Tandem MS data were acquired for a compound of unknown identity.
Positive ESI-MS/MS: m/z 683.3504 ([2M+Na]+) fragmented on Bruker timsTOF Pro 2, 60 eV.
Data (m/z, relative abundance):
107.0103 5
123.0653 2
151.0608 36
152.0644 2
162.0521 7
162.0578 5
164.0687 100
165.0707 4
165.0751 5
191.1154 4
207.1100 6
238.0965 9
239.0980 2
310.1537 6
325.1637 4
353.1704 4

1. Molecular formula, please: C16H22N6O2
2. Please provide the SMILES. CN(C)C(=O)CC1(O)CCCN(c2nnnn2-c2ccccc2)C1
